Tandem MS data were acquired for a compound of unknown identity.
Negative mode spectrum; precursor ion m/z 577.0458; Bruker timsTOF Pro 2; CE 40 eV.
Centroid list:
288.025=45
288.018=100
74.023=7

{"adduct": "[2M-H]-", "diagnostic_ions": "74.023 = glycinate", "formula": "C12H13Cl2NO3", "rdbe": "6", "smiles": "CC(Cc1ccc(Cl)cc1Cl)C(=O)NCC(=O)O"}
